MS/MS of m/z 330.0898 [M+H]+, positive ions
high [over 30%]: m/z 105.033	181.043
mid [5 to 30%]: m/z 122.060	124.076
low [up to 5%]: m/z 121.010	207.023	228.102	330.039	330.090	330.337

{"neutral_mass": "329.0834", "formula": "C16H15N3O3S", "precursor_ion": "C16H16N3O3S+", "fragments": "181.043 C8H9N2OS+, 122.060 C7H8NO+, 105.033 C7H5O+", "rdbe": "11", "smiles": "COc1cccc(NC(=O)NC(=S)NC(=O)c2ccccc2)c1", "instrument": "Orbitrap ID-X", "collision_energy": "NCE 15%"}
